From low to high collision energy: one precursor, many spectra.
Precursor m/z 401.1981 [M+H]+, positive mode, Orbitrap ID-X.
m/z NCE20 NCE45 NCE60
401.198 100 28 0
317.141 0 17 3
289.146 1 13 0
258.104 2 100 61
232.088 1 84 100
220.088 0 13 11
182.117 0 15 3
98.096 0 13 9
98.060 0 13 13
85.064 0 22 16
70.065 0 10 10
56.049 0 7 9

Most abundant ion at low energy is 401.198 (C21H26FN4O3+); at high energy it is 232.088 (C12H11FN3O+).
Propose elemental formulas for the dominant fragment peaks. 317.141 C16H18FN4O2+; 289.146 C15H18FN4O+; 258.104 C14H13FN3O+; 232.088 C12H11FN3O+; 220.088 C11H11FN3O+; 182.117 C10H16NO2+; 98.096 C6H12N+; 98.060 C5H8NO+
Composition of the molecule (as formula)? C21H25FN4O3
Elucidated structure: COc1ccc(-c2ncnc(N3CC(N(C)C(=O)C4CCCCO4)C3)c2F)cc1
